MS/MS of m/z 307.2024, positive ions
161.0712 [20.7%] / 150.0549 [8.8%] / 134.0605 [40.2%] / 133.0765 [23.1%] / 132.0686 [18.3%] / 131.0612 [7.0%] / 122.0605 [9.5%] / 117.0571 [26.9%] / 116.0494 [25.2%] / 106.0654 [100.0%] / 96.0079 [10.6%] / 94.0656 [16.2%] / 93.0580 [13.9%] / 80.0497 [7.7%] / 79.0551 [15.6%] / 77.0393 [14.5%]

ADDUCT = [M+H]+
CANDIDATE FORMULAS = C17H26N2O3 (+2.6 ppm), C15H31O4P (-2.8 ppm), C17H26F4 (-6.3 ppm), C14H30N2O3S (-8.5 ppm); 14 CHNOPSFCl formulas within 10 ppm
FORMULA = C17H26N2O3
FRAGMENTS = 134.0605 C8H8NO+, 117.0571 C8H7N+, 106.0654 C7H8N+
SMILES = COC(=O)c1ncoc1C1CCN(CC2CCCCC2)CC1
INSTRUMENT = Bruker timsTOF Pro 2
COLLISION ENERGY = 60 eV
CCS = 173.4
